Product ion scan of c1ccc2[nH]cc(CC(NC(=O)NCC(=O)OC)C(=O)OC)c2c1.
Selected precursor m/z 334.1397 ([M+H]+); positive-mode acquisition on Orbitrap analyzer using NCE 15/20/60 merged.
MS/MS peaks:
>30%: 90.0547 160.0752 202.0861 219.1129 245.0920. 5-30%: 70.0648 132.0804 185.0706.
